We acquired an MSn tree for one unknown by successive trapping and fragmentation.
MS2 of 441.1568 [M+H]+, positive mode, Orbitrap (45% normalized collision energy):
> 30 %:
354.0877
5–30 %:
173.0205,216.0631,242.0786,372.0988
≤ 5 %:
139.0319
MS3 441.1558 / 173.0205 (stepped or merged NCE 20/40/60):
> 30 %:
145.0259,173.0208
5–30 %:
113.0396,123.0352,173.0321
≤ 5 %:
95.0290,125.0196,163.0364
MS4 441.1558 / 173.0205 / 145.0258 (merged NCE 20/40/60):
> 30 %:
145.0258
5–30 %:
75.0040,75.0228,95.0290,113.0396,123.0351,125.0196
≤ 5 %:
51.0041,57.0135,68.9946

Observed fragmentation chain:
C20H24F3N4O2S+, minus C12H20N4OS gives C8H4F3O+, minus CO gives C7H4F3+
1. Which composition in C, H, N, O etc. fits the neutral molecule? C20H23F3N4O2S
2. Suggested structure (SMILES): O=C(c1cccc(C(F)(F)F)c1)N1CCN(c2nc(CN3CCOCC3)cs2)CC1
3. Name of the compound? 4-[(2-{4-[3-(TRIFLUOROMETHYL)BENZOYL]PIPERAZIN-1-YL}-1,3-THIAZOL-4-YL)METHYL]MORPHOLINE
